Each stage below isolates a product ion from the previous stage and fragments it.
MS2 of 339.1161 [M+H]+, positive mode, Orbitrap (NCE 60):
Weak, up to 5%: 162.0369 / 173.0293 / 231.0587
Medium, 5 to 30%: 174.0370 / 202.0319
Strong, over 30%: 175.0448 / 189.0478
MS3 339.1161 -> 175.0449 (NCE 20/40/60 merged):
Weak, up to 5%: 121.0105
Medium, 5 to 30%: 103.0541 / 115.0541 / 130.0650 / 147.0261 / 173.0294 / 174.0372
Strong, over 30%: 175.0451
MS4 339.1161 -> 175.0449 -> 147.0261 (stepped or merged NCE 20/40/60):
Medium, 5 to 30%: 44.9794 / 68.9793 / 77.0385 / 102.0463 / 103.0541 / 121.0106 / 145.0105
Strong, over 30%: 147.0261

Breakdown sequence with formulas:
C19H19N2O2S+ -(C9H10NO2)-> C10H9NS+ -(CH2N)-> C9H7S+
FORMULA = C19H18N2O2S
SMILES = Cc1ccccc1OCC(=O)NCc1cncc(-c2ccsc2)c1
